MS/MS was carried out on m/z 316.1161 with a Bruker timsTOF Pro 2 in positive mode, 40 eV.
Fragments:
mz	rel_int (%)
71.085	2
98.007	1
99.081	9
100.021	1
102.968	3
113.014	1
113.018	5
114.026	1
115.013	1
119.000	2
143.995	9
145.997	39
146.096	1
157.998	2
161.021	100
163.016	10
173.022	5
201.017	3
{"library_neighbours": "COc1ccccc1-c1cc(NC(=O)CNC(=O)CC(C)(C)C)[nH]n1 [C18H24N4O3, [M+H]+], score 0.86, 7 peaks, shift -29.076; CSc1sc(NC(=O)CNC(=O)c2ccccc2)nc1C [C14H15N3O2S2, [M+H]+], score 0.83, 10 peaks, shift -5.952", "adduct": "[M+H]+", "candidate_formulas": "C13H13N7O3 (+2.7 ppm), C13H21N3O2S2 (+4.1 ppm), C8H22ClN7S2 (+6.9 ppm), C10H17N7O3S (-8.0 ppm); 49 CHNOPSFCl formulas within 10 ppm", "formula": "C13H21N3O2S2", "fragments": "173.022 C6H9N2S2+; 161.021 C5H9N2S2+; 145.997 C4H6N2S2+; 143.995 C5H6NS2+; 99.081 C6H11O+", "smiles": "CSc1sc(NC(=O)CNC(=O)CC(C)(C)C)nc1C"}
